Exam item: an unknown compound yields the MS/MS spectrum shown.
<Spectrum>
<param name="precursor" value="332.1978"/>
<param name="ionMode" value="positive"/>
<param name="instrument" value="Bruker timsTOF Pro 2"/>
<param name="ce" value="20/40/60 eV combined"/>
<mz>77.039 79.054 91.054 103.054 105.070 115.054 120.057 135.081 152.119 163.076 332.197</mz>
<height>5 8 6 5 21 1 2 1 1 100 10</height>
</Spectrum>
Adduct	[M+H]+
Formula	C18H25N3O3
Smiles	c1(C)cc(C(=O)N2CCC(N3CCNC3=O)CC2)cc(C)c1OC
